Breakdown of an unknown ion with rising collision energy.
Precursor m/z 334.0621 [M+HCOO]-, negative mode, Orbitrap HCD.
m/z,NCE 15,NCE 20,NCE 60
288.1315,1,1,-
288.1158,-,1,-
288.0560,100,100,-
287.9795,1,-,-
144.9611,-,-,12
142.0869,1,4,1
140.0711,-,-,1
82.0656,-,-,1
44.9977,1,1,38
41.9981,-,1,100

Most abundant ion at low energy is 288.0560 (C13H16Cl2NO2-); at high energy it is 41.9981 (CNO-).
- Which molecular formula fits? C13H17Cl2NO2
- 2D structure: CC(C)CC(CO)NC(=O)c1cc(Cl)cc(Cl)c1
